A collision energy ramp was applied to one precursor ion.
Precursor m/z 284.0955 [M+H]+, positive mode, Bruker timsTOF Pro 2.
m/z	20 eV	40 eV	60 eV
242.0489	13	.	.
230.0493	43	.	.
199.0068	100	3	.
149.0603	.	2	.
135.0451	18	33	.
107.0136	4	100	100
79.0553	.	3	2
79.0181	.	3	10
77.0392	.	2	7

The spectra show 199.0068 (C8H7O4S+) as the strongest signal at low energy, with 107.0136 (C6H3O2+) taking its place at high energy.
{"fragments": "242.0489 C10H12NO4S+, 230.0493 C9H12NO4S+, 199.0068 C8H7O4S+, 135.0451 C8H7O2+, 107.0136 C6H3O2+, 79.0181 C5H3O+", "formula": "C13H17NO4S", "smiles": "CN(C1CCC1)S(=O)(=O)c1cccc2c1OCCO2"}
